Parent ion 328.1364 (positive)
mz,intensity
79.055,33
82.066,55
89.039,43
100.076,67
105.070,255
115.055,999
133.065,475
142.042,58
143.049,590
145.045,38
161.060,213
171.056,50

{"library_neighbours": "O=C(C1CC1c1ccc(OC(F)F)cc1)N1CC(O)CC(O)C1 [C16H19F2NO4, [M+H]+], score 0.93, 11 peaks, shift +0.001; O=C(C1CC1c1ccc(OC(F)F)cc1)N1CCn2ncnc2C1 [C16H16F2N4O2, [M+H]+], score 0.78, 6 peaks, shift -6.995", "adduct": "[M+H]+", "candidate_formulas": "C12H21N7S2 (-2.6 ppm), C16H19F2NO4 (+2.8 ppm), C19H18FNO3 (+6.3 ppm); 46 CHNOPSFCl formulas within 10 ppm", "formula": "C16H19F2NO4", "fragments": "161.060 C10H9O2+, 143.049 C10H7O+, 133.065 C9H9O+, 115.055 C9H7+, 105.070 C8H9+", "smiles": "O=C(C1CC1c1ccc(OC(F)F)cc1)N1CC(O)CC1CO", "instrument": "Bruker timsTOF Pro 2", "collision_energy": "60 eV"}
